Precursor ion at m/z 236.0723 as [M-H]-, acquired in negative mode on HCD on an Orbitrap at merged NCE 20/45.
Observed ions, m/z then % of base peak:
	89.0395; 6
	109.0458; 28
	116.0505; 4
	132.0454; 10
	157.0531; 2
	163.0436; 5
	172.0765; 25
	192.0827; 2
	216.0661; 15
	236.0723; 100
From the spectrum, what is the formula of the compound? C12H12FNO3. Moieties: carboxylic acid; amide; benzene ring; aryl fluoride. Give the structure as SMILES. Cc1ccc(F)c(C(=O)NC2(C(=O)O)CC2)c1.
